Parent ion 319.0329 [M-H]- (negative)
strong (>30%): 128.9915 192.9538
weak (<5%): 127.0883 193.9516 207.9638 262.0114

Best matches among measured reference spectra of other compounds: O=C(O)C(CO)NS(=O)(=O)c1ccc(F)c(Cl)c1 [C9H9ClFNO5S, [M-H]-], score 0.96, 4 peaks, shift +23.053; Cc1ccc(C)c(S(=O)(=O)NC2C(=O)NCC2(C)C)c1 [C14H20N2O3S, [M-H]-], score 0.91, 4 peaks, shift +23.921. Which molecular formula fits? C12H14ClFN2O3S. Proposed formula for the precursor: C12H13ClFN2O3S-. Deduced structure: CC1(C)CNC(=O)C1NS(=O)(=O)c1ccc(F)c(Cl)c1. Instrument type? Bruker timsTOF Pro 2. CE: 40 eV. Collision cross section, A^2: 167.3.
